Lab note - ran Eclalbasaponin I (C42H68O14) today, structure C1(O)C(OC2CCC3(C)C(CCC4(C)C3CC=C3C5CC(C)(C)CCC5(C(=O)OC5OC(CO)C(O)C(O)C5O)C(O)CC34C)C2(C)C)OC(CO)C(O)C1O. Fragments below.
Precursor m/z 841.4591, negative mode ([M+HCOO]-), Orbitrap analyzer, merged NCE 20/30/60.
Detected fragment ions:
59.013[299] "C2H3O2-" | 71.013[534] "C3H3O2-" | 73.029[348] "C3H5O2-" | 85.029[510] "C4H5O2-" | 101.024[766] "C4H5O3-" | 113.024[277] "C5H5O3-" | 161.045[211] "C6H9O5-" | 633.401[1000]
